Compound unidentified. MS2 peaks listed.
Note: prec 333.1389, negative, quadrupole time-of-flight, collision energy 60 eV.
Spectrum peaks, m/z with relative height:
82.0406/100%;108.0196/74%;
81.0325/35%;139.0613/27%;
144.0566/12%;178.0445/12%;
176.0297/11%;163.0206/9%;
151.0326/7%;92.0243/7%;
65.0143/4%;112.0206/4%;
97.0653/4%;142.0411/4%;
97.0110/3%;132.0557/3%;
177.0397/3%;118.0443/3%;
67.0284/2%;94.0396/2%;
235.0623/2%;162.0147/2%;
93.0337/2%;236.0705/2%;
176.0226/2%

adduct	[M-H]-
formula	C16H22N4O2S
name	3,3-dimethyl-N-[({1-[(thiophen-3-yl)methyl]-1H-pyrazol-5-yl}carbamoyl)methyl]butanamide
smiles	CC(C)(C)CC(=O)NCC(=O)Nc1ccnn1Cc1ccsc1
